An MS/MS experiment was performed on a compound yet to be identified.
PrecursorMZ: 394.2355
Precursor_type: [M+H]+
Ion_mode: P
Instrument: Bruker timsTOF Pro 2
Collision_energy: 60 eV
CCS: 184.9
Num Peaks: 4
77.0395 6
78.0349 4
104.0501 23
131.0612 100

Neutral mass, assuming [M+H]+: 394.2355 - 1.0073 = 393.2282 Da.
45 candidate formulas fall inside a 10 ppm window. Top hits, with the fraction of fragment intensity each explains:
C21H27N7O +1.3 ppm, 100%
C21H35N3S2 +2.5 ppm, 100%
C20H31N3O5 +4.7 ppm, 100%
In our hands C21H27N7O and C21H35N3S2 covered the product ions equally; we went with C21H27N7O (+1.3 ppm, RDBE 12).
Assigned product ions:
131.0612 C8H7N2+, loss of C13H21N5O
78.0349 C5H4N+, loss of C16H24N6O
Fragment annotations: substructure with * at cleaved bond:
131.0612 *Cc1cccn2nccc12
Best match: Cc1nc(C(=O)N(C)C)nc(N2CCC(NCc3cccn4nccc34)C2)c1C [C21H27N7O]
